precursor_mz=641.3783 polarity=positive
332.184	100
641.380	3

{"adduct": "[2M+Na]+", "formula": "C17H27NO4", "fragments": "332.184 C17H27NNaO4+", "instrument": "Bruker timsTOF Pro 2", "collision_energy": "20 eV", "ccs": "249.1"}
